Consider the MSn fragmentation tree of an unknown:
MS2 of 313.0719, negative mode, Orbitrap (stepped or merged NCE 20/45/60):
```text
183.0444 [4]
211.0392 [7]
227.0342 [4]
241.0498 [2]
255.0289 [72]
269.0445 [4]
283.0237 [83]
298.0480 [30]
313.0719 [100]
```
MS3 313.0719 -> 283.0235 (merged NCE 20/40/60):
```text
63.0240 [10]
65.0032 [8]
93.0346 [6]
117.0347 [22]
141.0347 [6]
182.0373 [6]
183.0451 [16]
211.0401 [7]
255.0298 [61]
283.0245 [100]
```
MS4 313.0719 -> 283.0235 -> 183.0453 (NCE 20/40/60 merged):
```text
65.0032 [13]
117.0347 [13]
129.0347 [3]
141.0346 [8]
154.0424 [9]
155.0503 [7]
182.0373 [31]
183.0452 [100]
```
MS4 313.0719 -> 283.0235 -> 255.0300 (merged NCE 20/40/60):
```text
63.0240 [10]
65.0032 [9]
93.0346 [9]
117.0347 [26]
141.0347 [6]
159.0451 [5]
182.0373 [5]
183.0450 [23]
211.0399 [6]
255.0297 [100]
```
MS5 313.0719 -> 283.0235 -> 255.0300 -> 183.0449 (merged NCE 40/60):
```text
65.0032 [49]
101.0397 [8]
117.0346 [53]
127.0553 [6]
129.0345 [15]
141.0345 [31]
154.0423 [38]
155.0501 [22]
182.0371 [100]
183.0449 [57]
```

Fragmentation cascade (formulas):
C17H13O6- -(C2H6)-> C15H7O6- -(CO)-> C14H7O5-
Question: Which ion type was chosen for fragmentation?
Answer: [M-H]-
Question: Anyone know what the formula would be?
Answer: C17H14O6
Question: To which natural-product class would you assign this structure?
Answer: Shikimates and Phenylpropanoids / Flavonoids / Flavonols
Question: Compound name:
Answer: Ermanin
Question: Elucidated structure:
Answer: COc1ccc(-c2oc3cc(O)cc(O)c3c(=O)c2OC)cc1
